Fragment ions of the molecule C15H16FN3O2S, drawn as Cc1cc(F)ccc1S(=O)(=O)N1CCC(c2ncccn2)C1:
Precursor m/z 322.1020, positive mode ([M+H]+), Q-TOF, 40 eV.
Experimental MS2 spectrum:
(81.0454 2)
(83.0304 5)
(107.0613 100)
(109.0458 54)
(119.0609 19)
(120.0689 8)
(121.0640 6)
(121.0771 15)
(131.0611 3)
(133.0764 4)
(148.0876 45)
(173.0072 7)
Ion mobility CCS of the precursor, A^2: 167.1
